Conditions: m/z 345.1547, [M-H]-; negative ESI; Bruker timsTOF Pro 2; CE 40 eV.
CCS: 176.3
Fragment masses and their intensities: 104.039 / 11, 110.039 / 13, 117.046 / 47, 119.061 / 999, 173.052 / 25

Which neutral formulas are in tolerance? C15H21F3N4O2 (+0.9 ppm), C12H23ClN8O2 (-3.7 ppm), C11H17F3N10 (+8.7 ppm); 57 CHNOPSFCl formulas within 10 ppm
Formula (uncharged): C15H21F3N4O2
Write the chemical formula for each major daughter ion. 119.061 C7H7N2-; 117.046 C7H5N2-
Putative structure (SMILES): COC1(C(F)(F)F)CCN(C(=O)NC2CCCc3cn[nH]c32)CC1
